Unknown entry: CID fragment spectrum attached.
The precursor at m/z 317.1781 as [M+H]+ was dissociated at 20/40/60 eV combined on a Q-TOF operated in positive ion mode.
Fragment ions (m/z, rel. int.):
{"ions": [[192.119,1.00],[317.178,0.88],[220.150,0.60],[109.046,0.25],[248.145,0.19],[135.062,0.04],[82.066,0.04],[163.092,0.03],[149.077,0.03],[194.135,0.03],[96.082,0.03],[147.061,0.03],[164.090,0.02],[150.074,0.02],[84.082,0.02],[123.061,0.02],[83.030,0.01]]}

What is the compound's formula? C17H21FN4O
Candidate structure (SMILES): CC(C(=O)N1CCC(Cc2ccc(F)cc2)CC1)n1cncn1
